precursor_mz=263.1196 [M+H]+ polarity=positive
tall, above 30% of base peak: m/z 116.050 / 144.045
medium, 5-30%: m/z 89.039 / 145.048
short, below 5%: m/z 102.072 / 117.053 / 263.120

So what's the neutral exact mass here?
262.1118
Top-ranked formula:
C14H15FN2O2
Which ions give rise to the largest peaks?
144.045 C6H7FNO2+, 116.050 C5H7FNO+, 89.039 C4H6FO+
Which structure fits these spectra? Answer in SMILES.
O=C(c1ccc2cc[nH]c2c1)N1CC(F)CC1CO
Which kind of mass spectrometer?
Bruker timsTOF Pro 2
Collision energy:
20/40/60 eV combined
Collision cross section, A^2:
158.9
